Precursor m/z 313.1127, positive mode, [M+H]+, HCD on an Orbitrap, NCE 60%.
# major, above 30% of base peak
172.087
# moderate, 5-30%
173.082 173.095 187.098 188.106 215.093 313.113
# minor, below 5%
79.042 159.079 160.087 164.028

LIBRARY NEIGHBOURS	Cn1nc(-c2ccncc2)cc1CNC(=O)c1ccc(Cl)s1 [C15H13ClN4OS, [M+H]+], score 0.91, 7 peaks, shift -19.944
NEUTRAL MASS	312.1045
FORMULA	C16H16N4OS
FRAGMENTS	215.093 C11H11N4O+; 187.098 C10H11N4+; 172.087 C10H10N3+
SMILES	Cn1nc(-c2ccncc2)cc1CNC(=O)Cc1cccs1
